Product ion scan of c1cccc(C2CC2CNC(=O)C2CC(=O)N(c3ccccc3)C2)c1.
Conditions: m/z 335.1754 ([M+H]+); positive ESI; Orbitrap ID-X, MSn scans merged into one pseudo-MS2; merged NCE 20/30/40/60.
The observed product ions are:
mz = 106.0649 131.0853 91.0541 95.0490 51.0229 230.1175 217.0972 77.0384 160.0755 79.0541 65.0385 188.0704 115.0541 335.1748 105.0446 116.0619 129.0696 104.0493 78.0463 205.0971
height = 100 73 53 42 33 25 16 13 13 12 9 8 7 7 6 6 5 4 4 3
ann = [C7H8N+] [C10H11+] [C7H7+] [C6H7O+] [C4H3+] [C14H16NO2+] [C12H13N2O2+] [C6H5+] [C10H10NO+] [C6H7+] - [C11H10NO2+] [C9H7+] [C21H23N2O2+] [C6H5N2+] [C9H8+] [C10H9+] [C7H6N+] [C6H6+] [C11H13N2O2+]
